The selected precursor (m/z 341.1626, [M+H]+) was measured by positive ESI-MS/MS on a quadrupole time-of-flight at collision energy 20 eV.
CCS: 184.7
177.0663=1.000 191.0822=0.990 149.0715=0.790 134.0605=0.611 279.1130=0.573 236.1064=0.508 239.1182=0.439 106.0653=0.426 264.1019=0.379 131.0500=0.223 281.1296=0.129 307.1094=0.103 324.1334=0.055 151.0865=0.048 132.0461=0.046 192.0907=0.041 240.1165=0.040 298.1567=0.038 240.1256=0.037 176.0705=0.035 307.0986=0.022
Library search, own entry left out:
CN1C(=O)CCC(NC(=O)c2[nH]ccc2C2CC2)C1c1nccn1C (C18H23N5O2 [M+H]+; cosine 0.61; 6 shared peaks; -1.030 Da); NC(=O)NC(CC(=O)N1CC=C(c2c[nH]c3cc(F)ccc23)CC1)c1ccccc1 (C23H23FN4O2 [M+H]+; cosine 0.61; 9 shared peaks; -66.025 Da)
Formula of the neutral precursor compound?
C18H20N4O3
Label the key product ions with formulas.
279.1130 C17H15N2O2+, 191.0822 C10H11N2O2+, 177.0663 C9H9N2O2+, 149.0715 C8H9N2O+, 134.0605 C8H8NO+
Structure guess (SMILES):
NC(=O)NC(CC(=O)NC(C(N)=O)c1ccccc1)c1ccccc1
